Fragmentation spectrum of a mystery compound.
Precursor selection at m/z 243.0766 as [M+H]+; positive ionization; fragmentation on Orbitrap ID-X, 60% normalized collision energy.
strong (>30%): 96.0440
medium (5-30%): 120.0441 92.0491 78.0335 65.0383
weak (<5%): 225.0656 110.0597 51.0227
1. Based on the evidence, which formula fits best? C13H10N2O3
2. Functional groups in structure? carboxylic acid; amide; benzene ring; pyridine
3. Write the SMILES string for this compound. O=C(O)c1ccc(NC(=O)c2ccccn2)cc1
4. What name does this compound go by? 4-(pyridine-2-amido)benzoic acid
